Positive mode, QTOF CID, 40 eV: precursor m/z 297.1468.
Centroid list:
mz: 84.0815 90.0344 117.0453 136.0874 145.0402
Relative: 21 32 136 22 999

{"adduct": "[M+H]+", "candidate_formulas": "C15H16N6O (+3.3 ppm), C14H26ClFOS (+6.2 ppm), C13H26FO2PS (+6.8 ppm), C14H20N2O5 (+7.8 ppm); 31 CHNOPSFCl formulas within 10 ppm", "formula": "C15H16N6O", "diagnostic_ions": "84.0815 = tetrahydropyridinium (piperidine type)", "groups": "amide, pyridine, piperidine, imidazole", "smiles": "O=C(c1cn2ccccc2n1)N1CCCCC1c1nc[nH]n1", "name": "1-{imidazo[1,2-a]pyridine-2-carbonyl}-2-(1H-1,2,4-triazol-3-yl)piperidine"}
